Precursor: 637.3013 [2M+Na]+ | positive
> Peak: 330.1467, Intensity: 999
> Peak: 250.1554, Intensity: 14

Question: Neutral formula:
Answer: C12H25N3O4S
Question: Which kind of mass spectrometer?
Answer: Bruker timsTOF Pro 2
Question: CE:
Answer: 40 eV
Question: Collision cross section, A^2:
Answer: 253.2
